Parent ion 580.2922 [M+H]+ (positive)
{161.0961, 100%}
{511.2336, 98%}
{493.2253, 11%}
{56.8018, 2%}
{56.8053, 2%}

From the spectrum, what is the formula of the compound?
C34H37N5O4
What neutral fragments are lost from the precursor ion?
C4H9NO (morpholine) to 493.2253
Compound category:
Benzenoids > Benzene and substituted derivatives > Anilides
Write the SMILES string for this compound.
Cc1c(NC(=O)c2ccc(C(C)(C)C)cc2)cccc1-c1cn(C)c(=O)c(Nc2ccc(C(=O)N3CCOCC3)cc2)n1
MS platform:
Orbitrap ID-X
Collision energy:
NCE 30
